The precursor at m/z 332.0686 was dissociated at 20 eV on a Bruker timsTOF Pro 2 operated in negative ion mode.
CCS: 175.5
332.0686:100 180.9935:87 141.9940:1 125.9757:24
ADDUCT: [M-H]-
NEUTRAL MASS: 333.0759
FORMULA: C13H14F3N3O2S
SMILES: COc1cccc(CNc2nnc(CC(F)(F)F)s2)c1OC
